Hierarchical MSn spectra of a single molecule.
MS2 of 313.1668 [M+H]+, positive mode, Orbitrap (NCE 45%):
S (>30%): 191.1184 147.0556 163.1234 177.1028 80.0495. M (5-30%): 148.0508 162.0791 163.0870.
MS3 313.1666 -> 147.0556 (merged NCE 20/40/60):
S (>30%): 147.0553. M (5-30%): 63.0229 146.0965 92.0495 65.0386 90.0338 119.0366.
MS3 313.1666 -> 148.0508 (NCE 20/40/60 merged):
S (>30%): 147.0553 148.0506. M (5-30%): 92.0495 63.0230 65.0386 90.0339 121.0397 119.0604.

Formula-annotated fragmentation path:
C17H21N4O2+ -(C9H14N2O)-> C8H7N2O+
C17H21N4O2+ -(C10H15NO)-> C7H6N3O+
Question: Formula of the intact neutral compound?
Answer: C17H20N4O2
Question: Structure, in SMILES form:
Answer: CCN(CC)c1ccc(C=NNC(=O)c2ccncc2)c(O)c1
